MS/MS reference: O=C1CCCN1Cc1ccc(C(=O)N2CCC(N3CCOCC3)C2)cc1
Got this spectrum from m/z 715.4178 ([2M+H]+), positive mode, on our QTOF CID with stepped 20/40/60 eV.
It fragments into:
**5-30%** 202.087
**30-100%** 358.211
